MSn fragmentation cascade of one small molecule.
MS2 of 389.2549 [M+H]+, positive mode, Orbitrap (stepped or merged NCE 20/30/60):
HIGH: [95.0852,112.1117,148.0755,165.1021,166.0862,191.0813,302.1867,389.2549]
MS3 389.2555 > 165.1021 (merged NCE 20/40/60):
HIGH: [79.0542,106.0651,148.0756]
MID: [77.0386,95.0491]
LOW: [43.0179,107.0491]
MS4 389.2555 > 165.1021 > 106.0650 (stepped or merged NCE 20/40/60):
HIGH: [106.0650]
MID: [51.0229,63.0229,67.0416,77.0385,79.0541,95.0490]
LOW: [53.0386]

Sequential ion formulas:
C21H33N4O3+ -(C12H20N2O2)-> C9H13N2O+ -(C2H5NO)-> C7H8N+
What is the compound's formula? C21H32N4O3
Structural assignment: C1CCCCC1(CNC(=O)NCc1cccc(NC(C)=O)c1)N1CCOCC1
